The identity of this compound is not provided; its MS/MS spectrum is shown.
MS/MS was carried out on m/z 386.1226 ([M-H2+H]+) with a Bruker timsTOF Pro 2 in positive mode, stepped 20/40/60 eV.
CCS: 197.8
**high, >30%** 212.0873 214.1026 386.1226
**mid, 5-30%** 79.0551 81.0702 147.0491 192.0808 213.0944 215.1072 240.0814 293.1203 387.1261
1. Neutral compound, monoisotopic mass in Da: 387.1304
2. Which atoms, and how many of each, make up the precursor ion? C21H21FNO3S+
3. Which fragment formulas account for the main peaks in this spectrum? 240.0814 C15H11FNO+, 214.1026 C14H13FN+, 212.0873 C14H11FN+, 192.0808 C14H10N+, 147.0491 C6H11O2S+, 81.0702 C6H9+
4. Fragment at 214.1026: C14H13FN+
5. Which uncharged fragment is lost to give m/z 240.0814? C6H10O2S
6. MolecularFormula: C21H22FNO3S
7. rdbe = 11
8. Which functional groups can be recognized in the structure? amide; sulfone; benzene ring; aryl fluoride
9. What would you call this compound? 3-{2-[5-(3-fluorophenyl)-2,3-dihydro-1H-indol-1-yl]-2-oxoethyl}-1lambda6-thiane-1,1-dione
10. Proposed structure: c1cc2c(cc1-c1cccc(F)c1)CCN2C(=O)CC1CCCS(=O)(=O)C1
